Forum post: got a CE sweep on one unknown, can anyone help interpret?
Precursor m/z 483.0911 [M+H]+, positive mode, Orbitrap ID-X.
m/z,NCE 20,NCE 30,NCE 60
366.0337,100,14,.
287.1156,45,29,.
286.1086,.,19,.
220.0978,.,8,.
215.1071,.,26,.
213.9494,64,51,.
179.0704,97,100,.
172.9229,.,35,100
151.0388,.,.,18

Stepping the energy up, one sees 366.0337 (C16H17BrNO4+) lose its lead to 172.9229 (C5H2BrO2+).
{"fragments": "366.0337 C16H17BrNO4+; 287.1156 C16H17NO4+; 286.1086 C16H16NO4+; 213.9494 C7H5BrNO2+; 172.9229 C5H2BrO2+", "formula": "C24H23BrN2O4", "smiles": "CCOc1ccc(C(CNC(=O)c2ccc(Br)o2)c2c[nH]c3ccccc23)cc1OC"}
